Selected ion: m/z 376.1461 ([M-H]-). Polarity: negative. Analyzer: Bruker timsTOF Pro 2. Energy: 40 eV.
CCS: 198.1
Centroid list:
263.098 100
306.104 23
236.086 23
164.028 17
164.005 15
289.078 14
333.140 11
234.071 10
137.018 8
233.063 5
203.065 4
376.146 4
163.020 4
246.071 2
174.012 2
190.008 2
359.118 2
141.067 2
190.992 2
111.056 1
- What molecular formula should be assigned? C17H23N5O3S
- Compound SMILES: C(C)CC(=O)Nc1nc2ccc(NC(=O)C(CCC)NC(N)=O)cc2s1
